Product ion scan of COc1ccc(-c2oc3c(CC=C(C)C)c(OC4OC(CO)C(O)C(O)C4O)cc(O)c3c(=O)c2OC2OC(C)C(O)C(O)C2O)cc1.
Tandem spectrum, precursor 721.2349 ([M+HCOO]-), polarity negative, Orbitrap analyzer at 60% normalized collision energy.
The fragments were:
175.0034   0.11
217.0496   0.11
253.0496   0.05
265.0489   0.07
268.0369   0.05
269.0438   0.06
281.0442   0.21
295.0596   0.06
296.0310   0.06
297.0391   0.88
308.0309   0.11
309.0392   1.00
311.0552   0.07
312.0624   0.06
323.0540   0.08
323.0910   0.38
351.0858   0.62
352.0935   0.64
366.1090   0.08
367.1171   0.93
